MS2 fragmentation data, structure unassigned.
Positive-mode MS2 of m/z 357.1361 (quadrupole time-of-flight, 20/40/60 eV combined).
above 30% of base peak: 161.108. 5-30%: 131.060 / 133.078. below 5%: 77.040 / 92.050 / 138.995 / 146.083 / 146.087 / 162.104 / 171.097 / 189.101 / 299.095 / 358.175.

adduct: [M+Na]+
formula: C16H22N4O2S
smiles: CCN1CCN(S(=O)(=O)c2c(C)nn(C)c2C)c2ccccc21
